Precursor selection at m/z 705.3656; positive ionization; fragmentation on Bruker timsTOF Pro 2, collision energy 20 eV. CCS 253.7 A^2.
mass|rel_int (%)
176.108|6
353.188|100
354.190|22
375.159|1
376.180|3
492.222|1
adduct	[2M+H]+
neutral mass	352.1787
formula	C21H24N2O3
fragments	353.188 C21H25N2O3+, 176.108 C11H14NO+
rdbe	11
smiles	CC(C)C(=O)Nc1ccc(CNC(=O)C2OCCc3ccccc32)cc1
